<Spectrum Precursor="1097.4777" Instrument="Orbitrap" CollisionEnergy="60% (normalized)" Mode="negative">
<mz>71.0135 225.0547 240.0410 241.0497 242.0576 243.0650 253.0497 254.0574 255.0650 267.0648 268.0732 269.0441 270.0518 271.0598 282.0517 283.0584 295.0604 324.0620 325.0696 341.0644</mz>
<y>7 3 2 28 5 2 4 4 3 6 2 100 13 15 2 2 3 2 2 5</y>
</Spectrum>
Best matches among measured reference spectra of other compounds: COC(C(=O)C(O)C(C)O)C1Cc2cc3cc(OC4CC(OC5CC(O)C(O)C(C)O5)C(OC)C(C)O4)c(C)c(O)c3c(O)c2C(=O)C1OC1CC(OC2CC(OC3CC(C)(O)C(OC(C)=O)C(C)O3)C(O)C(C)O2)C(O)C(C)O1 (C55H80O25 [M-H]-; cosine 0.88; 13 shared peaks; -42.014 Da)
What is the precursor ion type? [M-H]-
Anyone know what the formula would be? C53H78O24
Fragment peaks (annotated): 71.0135 C3H3O2-
Q: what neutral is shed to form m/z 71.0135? C50H74O22
Best-matching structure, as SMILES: COC(C(=O)C(O)C(C)O)C1Cc2cc3cc(OC4CC(OC5CC(O)C(O)C(C)O5)C(OC)C(C)O4)c(C)c(O)c3c(O)c2C(=O)C1OC1CC(OC2CC(OC3CC(C)(O)C(O)C(C)O3)C(O)C(C)O2)C(O)C(C)O1
